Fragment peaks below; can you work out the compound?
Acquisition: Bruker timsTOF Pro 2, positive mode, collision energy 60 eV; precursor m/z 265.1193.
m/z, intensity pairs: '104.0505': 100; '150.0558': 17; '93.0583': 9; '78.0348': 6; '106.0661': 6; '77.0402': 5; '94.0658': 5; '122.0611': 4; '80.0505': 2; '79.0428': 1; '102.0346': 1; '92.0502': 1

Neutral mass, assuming [M+H]+: 265.1193 - 1.0073 = 264.1120 Da.
18 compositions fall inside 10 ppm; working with C13H16N2O4 (+3.8 ppm; RDBE 7).
MS2 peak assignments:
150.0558 C8H8NO2+, loss of C5H9NO2
122.0611 C7H8NO+, loss of C6H9NO3
106.0661 C7H8N+, loss of C6H9NO4
104.0505 C7H6N+, loss of C6H11NO4
94.0658 C6H8N+, loss of C7H9NO4
93.0583 C6H7N+, loss of C7H10NO4
78.0348 C5H4N+, loss of C8H13NO4
77.0402 C6H5+, loss of C7H12N2O4
The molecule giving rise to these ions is c1(CC(NC(=O)C2CCOC2)C(=O)O)ccncc1 (C13H16N2O4).
